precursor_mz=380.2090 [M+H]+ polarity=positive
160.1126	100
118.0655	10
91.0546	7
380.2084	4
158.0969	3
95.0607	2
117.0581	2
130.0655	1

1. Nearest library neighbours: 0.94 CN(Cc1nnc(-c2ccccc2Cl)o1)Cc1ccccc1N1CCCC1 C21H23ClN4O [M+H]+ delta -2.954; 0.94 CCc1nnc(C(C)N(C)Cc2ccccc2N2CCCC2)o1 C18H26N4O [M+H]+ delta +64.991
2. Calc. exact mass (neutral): 379.2008
3. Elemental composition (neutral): C21H25N5O2
4. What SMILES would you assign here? Cc1cnn(Cc2cc(C(=O)N(C)Cc3ccccc3N3CCCC3)no2)c1
5. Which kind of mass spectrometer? Bruker timsTOF Pro 2
6. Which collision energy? stepped 20/40/60 eV
7. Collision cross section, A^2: 197.0
